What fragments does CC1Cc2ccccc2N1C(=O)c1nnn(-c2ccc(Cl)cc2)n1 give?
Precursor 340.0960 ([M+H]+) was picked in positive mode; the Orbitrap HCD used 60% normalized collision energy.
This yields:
Ion m/z: 98.9993 115.0540 118.0648 126.0102 129.0099 131.0599 132.0442 132.0805 139.0056 142.0526 142.0650 143.0602 157.0758 159.0915 160.0756 297.0774
I: 62 16 29 100 14 16 12 55 26 9 25 17 55 24 41 10
assignment: - [C9H7+] [C8H8N+] - - - [C8H6NO+] [C9H10N+] - - [C10H8N+] - - - [C10H10NO+] -
